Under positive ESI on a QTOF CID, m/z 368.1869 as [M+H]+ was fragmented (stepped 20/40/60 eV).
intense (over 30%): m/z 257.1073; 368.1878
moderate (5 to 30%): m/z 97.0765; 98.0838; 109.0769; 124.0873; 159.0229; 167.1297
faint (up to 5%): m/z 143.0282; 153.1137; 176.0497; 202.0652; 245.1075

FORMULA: C15H25N7O2S
SMILES: Cc1nc(S(=O)(=O)N2CCN(Cc3n[nH]c(C(C)C)n3)CC2)cn1C
NAME: 1-[(1,2-dimethyl-1H-imidazol-4-yl)sulfonyl]-4-{[5-(propan-2-yl)-1H-1,2,4-triazol-3-yl]methyl}piperazine
